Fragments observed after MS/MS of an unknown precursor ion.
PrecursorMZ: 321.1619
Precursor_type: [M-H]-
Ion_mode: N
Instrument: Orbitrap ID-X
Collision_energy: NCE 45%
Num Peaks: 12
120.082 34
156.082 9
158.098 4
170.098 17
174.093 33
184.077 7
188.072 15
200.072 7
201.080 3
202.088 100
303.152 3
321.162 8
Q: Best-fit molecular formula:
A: C20H22N2O2
Q: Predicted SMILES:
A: Cc1cccc(C)c1NC(=O)C1CC(=O)N(Cc2ccccc2)C1
